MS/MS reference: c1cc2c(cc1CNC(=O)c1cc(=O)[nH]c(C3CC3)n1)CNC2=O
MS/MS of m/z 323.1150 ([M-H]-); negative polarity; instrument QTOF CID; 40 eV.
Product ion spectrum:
strong (>30%): 135.0562
medium (5-30%): 144.0453 323.1152 66.0354
weak (<5%): 133.0408 187.0511 132.0447
Collision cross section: 188.4
